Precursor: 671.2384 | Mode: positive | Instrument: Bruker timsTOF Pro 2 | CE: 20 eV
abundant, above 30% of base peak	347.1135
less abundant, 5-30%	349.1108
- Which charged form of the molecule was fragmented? [2M+Na]+
- Predicted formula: C16H21ClN2O3
